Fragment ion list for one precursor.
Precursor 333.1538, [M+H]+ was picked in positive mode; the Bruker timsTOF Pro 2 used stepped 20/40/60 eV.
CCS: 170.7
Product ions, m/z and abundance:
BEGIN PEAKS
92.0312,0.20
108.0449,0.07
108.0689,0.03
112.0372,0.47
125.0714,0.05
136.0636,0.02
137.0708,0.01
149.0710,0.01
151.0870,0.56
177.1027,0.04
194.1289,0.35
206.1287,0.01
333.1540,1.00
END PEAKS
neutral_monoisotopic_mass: 332.1460
Molecular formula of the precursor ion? C14H20F3N4O2+
Which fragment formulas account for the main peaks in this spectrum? 194.1289 C10H16N3O+, 151.0870 C8H11N2O+, 112.0372 C3H5F3N+
Annotation, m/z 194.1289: C10H16N3O+
How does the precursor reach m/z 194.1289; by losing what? C4H4F3NO
What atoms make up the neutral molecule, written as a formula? C14H19F3N4O2
DBE: 6
Structural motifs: amide, methoxy, secondary amine, aniline nitrogen, pyridine, piperazine, trifluoromethyl
What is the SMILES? COc1ccnc(N2CCN(C(=O)CNCC(F)(F)F)CC2)c1
